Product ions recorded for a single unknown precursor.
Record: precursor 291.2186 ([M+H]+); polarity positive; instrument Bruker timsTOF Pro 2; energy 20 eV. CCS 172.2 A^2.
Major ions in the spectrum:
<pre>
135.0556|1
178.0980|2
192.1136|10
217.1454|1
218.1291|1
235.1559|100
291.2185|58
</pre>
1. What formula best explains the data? C16H26N4O
2. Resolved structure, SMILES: CC(C)(C)N1CCCN(C(=O)c2cc(C3CC3)[nH]n2)CC1
